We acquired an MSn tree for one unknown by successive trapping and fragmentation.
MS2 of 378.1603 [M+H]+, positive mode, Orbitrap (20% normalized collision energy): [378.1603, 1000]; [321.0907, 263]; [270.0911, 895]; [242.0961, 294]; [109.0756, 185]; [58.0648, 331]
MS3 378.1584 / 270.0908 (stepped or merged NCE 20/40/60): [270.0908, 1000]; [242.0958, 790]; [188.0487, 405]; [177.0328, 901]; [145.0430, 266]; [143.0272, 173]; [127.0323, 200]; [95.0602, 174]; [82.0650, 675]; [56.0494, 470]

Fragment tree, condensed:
C17H24N5O3S+, minus C6H8N2 gives C11H16N3O3S+
Formula	C17H23N5O3S
Smiles	CCn1cnc(S(=O)(=O)N2CCC(C(=O)Nc3ncccc3C)CC2)c1
